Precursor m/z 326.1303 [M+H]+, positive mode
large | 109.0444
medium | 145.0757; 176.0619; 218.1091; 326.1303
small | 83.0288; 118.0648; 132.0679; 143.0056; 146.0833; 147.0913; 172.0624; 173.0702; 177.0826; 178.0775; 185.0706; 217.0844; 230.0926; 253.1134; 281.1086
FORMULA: C18H16FN3O2
GROUPS: amide, benzene ring, indole, aryl fluoride
SMILES: Cc1cc2cc(NC(=O)C(=O)NCc3ccc(F)cc3)ccc2[nH]1
INSTRUMENT: Orbitrap ID-X
COLLISION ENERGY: NCE 20/30/45/60 merged
